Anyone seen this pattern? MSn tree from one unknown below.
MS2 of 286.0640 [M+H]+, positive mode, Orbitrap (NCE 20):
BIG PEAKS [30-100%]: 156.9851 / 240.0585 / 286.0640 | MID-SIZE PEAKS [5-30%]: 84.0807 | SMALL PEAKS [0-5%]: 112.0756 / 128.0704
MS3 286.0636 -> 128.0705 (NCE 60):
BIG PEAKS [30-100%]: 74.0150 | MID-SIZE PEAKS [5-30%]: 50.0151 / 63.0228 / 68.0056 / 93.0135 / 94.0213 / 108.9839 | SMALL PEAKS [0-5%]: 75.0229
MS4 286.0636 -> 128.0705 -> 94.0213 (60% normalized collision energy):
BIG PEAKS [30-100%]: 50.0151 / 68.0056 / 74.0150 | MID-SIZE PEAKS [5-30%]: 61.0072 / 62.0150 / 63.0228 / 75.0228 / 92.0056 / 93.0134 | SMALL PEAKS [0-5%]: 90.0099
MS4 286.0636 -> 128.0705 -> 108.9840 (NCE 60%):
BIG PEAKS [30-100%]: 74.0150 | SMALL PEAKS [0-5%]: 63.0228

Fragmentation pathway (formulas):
C13H14ClFNO3+ -(C7H4ClFO)-> C6H10NO2+
1. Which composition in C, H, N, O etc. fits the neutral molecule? C13H13ClFNO3
2. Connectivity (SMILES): C1N(C(=O)c2ccc(Cl)cc2F)CCC1(C)C(=O)O
